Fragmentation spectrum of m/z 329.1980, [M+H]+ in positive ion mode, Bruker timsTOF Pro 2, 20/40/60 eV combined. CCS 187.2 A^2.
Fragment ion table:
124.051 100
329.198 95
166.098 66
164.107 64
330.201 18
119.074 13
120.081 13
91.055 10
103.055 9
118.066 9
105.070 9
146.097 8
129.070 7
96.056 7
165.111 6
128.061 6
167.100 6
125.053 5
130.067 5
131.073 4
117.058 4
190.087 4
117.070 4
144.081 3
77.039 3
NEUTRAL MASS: 328.1899
PRECURSOR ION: C18H25N4O2+
FRAGMENTS: 166.098 C8H12N3O+; 164.107 C10H14NO+; 124.051 C5H6N3O+; 120.081 C8H10N+; 119.074 C8H9N+; 118.066 C8H8N+; 103.055 C8H7+; 91.055 C7H7+
DIAGNOSTIC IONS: 91.055 = benzyl/tropylium
FORMULA: C18H24N4O2
RDBE: 9
GROUPS: urea, benzene ring, morpholine, pyrazole
SMILES: Cc1cc(NC(=O)N2CCOC(c3ccccc3)C2)nn1C(C)C
